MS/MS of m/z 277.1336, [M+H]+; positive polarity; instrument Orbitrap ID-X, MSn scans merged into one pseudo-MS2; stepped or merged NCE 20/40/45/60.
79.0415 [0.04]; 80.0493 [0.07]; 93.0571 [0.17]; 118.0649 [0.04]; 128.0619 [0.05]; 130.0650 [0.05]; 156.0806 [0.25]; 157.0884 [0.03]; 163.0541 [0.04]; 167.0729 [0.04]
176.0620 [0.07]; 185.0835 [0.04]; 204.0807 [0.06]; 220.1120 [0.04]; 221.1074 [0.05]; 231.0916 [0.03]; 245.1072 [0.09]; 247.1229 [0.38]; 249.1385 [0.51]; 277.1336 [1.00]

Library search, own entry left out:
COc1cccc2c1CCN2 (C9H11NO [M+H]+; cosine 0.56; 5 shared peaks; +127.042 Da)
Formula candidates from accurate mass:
C18H16N2O (+0.2 ppm), C10H17F5N2O (+0.8 ppm), C6H19F2N6O2P (-4.3 ppm); 10 CHNOPSFCl formulas within 5 ppm
What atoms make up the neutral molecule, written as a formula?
C18H16N2O
Fragment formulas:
249.1385 C17H17N2+; 247.1229 C17H15N2+; 245.1072 C17H13N2+; 156.0806 C11H10N+; 80.0493 C5H6N+
Which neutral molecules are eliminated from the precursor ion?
CO (carbon monoxide) to 249.1385; CH2O (formaldehyde) to 247.1229
Identify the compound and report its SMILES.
O=C1C(=Cc2ccncc2)CCCC1=Cc1ccncc1
Exam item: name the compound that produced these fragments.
SC66
